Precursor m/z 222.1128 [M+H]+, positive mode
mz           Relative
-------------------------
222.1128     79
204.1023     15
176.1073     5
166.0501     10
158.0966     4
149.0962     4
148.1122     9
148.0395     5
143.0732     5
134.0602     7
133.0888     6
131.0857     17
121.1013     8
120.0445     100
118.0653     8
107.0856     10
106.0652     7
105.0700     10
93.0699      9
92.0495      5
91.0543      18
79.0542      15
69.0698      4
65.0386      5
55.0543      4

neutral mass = 221.1052
formula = C12H15NO3
fragments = 204.1023 C12H14NO2+; 166.0501 C8H8NO3+; 148.1122 C10H14N+; 120.0445 C7H6NO+; 118.0653 C8H8N+
groups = carboxylic acid; pyridine
smiles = CC1(C)CCc2[nH]c(=O)c(C(=O)O)cc2C1
name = 6,6-dimethyl-2-oxo-1,2,5,6,7,8-hexahydroquinoline-3-carboxylic acid
instrument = Orbitrap ID-X
collision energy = NCE 60
